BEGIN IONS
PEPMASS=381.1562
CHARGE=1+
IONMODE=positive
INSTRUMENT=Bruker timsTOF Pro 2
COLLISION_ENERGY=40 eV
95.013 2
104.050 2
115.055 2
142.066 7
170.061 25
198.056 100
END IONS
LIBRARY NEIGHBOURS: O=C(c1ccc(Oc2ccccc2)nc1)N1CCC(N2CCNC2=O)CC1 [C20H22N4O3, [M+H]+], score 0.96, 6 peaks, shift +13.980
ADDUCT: [M+H]+
FORMULA: C20H20N4O4
GROUPS: amide, methoxy, benzene ring, pyridine, pyrrolidine
SMILES: COC1CC(c2nnc(C)o2)N(C(=O)c2ccc(Oc3ccccc3)nc2)C1
NAME: 5-[(2R,4R)-4-methoxy-2-(5-methyl-1,3,4-oxadiazol-2-yl)pyrrolidine-1-carbonyl]-2-phenoxypyridine
